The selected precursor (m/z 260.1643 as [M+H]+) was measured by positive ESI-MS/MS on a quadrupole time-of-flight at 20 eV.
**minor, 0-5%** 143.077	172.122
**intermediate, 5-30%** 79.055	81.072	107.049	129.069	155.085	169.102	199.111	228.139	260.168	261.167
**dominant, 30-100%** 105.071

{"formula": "C16H21NO2", "precursor_ion": "C16H22NO2+", "smiles": "COCc1cccc(CNC(=O)CC2C=CCC2)c1"}
